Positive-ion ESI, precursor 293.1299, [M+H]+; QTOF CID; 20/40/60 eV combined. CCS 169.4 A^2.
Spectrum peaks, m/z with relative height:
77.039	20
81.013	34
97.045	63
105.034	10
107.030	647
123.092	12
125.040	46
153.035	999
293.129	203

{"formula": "C15H17FN2O3", "name": "(4aR,7aS)-1-[3-fluoro-4-(hydroxymethyl)benzoyl]-octahydro-1H-pyrrolo[3,4-b]pyridin-5-one", "smiles": "C1CC2C(=O)NCC2N(C(=O)c2ccc(CO)c(F)c2)C1"}
